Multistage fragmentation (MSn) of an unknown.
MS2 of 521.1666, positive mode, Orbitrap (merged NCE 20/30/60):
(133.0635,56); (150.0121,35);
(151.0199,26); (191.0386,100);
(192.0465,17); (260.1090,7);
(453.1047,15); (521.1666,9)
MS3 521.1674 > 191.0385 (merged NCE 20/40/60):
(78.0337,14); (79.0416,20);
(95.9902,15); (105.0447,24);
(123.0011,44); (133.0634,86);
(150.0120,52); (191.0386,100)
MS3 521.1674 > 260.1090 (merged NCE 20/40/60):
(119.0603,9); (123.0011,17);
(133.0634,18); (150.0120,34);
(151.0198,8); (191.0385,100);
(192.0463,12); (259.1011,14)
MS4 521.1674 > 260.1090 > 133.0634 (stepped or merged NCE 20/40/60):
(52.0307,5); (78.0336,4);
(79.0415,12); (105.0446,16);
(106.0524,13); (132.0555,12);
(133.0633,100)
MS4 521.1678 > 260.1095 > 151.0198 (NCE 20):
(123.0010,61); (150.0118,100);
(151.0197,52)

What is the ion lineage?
C27H29N4O3S2+ -(C19H22O3S)-> C8H7N4S+
What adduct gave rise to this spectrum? [M+H]+. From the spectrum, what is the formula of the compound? C27H28N4O3S2. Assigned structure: Cc1cc(OCc2nnc(SC3CCCC3)n2-c2cccnc2)ccc1-c1ccc(S(C)(=O)=O)cc1.
